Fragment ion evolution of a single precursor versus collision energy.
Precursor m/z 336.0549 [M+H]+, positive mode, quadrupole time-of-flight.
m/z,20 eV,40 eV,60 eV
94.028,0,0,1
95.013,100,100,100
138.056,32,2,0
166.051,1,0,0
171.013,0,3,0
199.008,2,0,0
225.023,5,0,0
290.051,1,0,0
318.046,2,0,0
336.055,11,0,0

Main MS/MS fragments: 95.013 C5H3O2+
Top-ranked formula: C15H11ClFN3O3
Best-matching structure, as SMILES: CC(NC(=O)c1ccoc1)c1nc(-c2cccc(Cl)c2F)no1
